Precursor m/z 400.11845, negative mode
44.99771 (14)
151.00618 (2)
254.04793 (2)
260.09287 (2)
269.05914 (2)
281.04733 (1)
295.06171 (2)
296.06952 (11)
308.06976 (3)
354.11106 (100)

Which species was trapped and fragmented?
[M+HCOO]-
What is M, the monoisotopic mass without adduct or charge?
355.1200
Q: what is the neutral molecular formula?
C18H18ClN5O
Compound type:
Benzene and substituted derivatives / Aniline and substituted anilines
Groups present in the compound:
alcohol; aniline nitrogen; benzene ring; pyridine; pyrimidine; aryl chloride
Structural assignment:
OCCCNc1cc(-c2ccnc(Nc3cccc(Cl)c3)n2)ccn1
Instrument:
Orbitrap ID-X
Which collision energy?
merged NCE 15/20/60
